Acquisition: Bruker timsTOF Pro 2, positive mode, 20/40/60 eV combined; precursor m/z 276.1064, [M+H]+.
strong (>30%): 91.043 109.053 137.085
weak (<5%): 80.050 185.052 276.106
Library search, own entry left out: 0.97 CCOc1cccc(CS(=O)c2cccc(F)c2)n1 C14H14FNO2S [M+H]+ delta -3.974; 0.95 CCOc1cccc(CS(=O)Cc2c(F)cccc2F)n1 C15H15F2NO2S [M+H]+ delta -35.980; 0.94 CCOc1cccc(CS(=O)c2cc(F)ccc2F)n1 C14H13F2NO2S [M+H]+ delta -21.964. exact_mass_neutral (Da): 275.0980. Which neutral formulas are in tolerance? C12H18FNO3S (-0.1 ppm), C8H17N7S2 (+1.6 ppm), C15H17NO2S (+4.1 ppm), C10H18ClN5S (+7.2 ppm), C8H20ClFN3O2P (+9.3 ppm); 26 CHNOPSFCl formulas within 10 ppm. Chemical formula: C15H17NO2S. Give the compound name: 2-ethoxy-6-(phenylmethanesulfinylmethyl)pyridine. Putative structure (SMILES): CCOc1cccc(CS(=O)Cc2ccccc2)n1.
